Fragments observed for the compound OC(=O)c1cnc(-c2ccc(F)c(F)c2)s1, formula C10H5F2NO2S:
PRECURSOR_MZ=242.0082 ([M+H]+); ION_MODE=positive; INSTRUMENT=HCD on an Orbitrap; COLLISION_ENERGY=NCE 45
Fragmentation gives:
above 30% of base peak: 58.995	198.018
5-30%: 140.031	156.992	242.008
below 5%: 57.987	196.002
